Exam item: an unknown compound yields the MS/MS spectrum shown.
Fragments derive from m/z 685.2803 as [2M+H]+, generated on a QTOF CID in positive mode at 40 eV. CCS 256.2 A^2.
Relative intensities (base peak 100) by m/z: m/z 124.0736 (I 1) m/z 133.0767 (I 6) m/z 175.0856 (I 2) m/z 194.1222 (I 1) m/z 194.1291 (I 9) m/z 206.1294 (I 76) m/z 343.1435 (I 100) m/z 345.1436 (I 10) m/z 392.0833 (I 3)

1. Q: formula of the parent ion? C28H45N8O8S2+
2. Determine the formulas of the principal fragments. 343.1435 C14H23N4O4S+; 206.1294 C11H16N3O+; 194.1291 C10H16N3O+; 133.0767 C8H9N2+
3. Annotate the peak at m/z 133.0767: C8H9N2+
4. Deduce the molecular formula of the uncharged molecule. C14H22N4O4S
5. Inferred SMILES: CN1C(=O)CCC(CNS(=O)(=O)C2COC2)C1c1cnn(C)c1
6. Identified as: N-{[(2S,3R)-1-methyl-2-(1-methyl-1H-pyrazol-4-yl)-6-oxopiperidin-3-yl]methyl}oxetane-3-sulfonamide
